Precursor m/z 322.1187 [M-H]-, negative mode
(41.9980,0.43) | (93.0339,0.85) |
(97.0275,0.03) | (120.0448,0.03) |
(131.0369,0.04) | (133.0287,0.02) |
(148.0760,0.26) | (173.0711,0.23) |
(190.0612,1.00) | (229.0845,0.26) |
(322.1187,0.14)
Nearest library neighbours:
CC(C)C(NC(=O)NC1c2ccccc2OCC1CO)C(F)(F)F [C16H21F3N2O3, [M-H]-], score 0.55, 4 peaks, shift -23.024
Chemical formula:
C18H17N3O3
Q: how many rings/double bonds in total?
12
Predicted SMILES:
C(Oc1ccccc1)c1nnc(NC(=O)CCc2ccccc2)o1
Instrument:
Orbitrap ID-X
CE:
20% (normalized)
